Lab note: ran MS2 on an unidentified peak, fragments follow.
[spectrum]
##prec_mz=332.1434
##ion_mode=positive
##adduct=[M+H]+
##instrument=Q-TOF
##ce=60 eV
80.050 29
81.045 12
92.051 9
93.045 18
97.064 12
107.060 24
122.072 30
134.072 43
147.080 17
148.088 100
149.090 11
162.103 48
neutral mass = 331.1354
precursor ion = C17H22N3O2S+
fragments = 162.103 C9H12N3+; 148.088 C8H10N3+; 134.072 C7H8N3+; 122.072 C6H8N3+; 107.060 C6H7N2+
formula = C17H21N3O2S
rdbe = 9
groups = benzene ring
smiles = n1nc(C2CC2)n(C2CC2)c1CS(=O)(=O)c1ccc(C)cc1C
